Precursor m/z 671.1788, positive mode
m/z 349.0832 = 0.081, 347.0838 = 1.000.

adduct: [2M+Na]+
formula: C15H17FN2O3S
instrument: Bruker timsTOF Pro 2
collision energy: 20 eV
ccs: 240.2
